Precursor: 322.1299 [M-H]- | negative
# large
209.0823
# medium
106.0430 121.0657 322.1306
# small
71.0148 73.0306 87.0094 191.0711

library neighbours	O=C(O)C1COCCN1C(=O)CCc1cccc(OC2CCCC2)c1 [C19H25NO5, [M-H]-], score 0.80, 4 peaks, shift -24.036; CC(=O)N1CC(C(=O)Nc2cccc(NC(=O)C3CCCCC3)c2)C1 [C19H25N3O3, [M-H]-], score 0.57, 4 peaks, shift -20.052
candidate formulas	C16H21NO6 (+0.9 ppm), C12H23ClFN5S (+7.7 ppm), C12H22F5NOS (+9.1 ppm), C12H17N7O4 (+9.2 ppm); 35 CHNOPSFCl formulas within 10 ppm
formula	C16H21NO6
fragments	121.0657 C8H9O-, 106.0430 C7H6O-, 87.0094 C3H3O3-, 73.0306 C3H5O2-
groups	carboxylic acid; amide; methoxy; benzene ring; morpholine
smiles	C(C)(OCc1cccc(OC)c1)C(=O)N1CCOCC1C(=O)O
instrument	Bruker timsTOF Pro 2
collision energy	20/40/60 eV combined
ccs	172.9
